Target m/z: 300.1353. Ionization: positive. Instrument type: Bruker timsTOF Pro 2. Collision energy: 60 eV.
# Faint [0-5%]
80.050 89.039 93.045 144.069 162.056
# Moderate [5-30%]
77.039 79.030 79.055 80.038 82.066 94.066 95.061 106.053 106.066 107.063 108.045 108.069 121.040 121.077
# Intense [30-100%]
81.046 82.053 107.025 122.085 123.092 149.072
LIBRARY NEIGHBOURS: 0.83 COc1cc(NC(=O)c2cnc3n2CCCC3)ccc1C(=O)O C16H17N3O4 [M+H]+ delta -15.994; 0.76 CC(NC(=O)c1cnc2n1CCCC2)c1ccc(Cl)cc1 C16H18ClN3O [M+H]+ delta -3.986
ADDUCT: [M+H]+
FORMULA: C16H17N3O3
FRAGMENTS: 149.072 C8H9N2O+, 123.092 C7H11N2+, 122.085 C7H10N2+, 121.077 C7H9N2+, 107.025 C5H3N2O+, 106.066 C7H8N+, 82.053 C4H6N2+, 81.046 C4H5N2+
DIAGNOSTIC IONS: 77.039 = phenyl
SMILES: O=C(O)Cc1ccc(NC(=O)c2cnc3n2CCCC3)cc1
